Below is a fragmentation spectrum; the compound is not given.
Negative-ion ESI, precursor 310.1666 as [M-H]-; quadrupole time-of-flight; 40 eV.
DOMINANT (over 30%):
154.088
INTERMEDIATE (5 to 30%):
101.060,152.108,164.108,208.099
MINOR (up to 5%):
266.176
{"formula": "C16H25NO5", "smiles": "O=C(CCOC1CCOCC1)N1CC2CCCC2(C(=O)O)C1"}
